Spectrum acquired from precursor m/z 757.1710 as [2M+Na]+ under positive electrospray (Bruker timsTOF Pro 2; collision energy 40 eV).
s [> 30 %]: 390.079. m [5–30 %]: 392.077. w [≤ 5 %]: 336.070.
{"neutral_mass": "367.0890", "formula": "C17H18FNO5S"}
